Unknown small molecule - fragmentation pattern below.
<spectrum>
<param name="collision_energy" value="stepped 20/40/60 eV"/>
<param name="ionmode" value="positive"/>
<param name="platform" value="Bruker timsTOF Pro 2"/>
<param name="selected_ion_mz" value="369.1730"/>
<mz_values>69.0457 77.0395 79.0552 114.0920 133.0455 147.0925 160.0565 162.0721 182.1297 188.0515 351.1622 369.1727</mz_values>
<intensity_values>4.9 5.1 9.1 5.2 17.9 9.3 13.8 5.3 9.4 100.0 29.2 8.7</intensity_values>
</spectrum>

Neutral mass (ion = [M+H]+): 369.1730 - 1.0073 = 368.1657 Da.
Mass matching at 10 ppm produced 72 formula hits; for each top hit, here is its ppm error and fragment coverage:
C18H26FN2O3P -2.1 ppm, 79%
C20H21FN4O2 +2.4 ppm, 91%
C13H29N4O4PS +2.7 ppm, 85%
Looks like C20H21FN4O2 is the answer: fragments fit, +2.4 ppm, RDBE 12.
Key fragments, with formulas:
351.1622 C20H20FN4O+, loss of water (H2O)
188.0515 C11H7FNO+, loss of C9H15N3O
162.0721 C10H9FN+, loss of C10H13N3O2
160.0565 C10H7FN+, loss of C10H15N3O2
114.0920 C6H12NO+, loss of C14H10FN3O
Compound: rac-4-(2-fluorophenyl)-N-[(1R,2R)-2-hydroxy-4-[(1H-pyrazol-1-yl)methyl]cyclopentyl]-1H-pyrrole-3-carboxamide. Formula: C20H21FN4O2. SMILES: c1(C(=O)NC2CC(Cn3cccn3)CC2O)c[nH]cc1-c1ccccc1F.
